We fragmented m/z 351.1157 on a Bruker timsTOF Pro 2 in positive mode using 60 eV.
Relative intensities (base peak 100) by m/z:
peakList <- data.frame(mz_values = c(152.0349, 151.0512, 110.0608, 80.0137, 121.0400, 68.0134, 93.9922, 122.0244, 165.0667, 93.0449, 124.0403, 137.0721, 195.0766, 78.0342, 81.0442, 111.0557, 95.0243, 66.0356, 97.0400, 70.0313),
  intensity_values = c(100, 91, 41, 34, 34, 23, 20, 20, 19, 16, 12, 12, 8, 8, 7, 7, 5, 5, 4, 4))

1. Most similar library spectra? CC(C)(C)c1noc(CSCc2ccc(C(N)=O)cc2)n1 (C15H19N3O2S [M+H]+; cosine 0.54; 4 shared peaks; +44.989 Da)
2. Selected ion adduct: [M+H]+
3. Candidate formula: C17H16F2N2O4
4. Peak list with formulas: 195.0766 C9H11N2O3+; 121.0400 C6H5N2O+; 93.9922 C4NO2+; 93.0449 C5H5N2+; 81.0442 C4H5N2+; 80.0137 C4H2NO+; 78.0342 C5H4N+; 68.0134 C3H2NO+
5. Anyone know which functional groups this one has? amide, benzene ring, morpholine, aryl fluoride
6. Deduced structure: c12c(C(=O)N3CCOCC3c3cc(F)cc(F)c3)noc1CCOC2
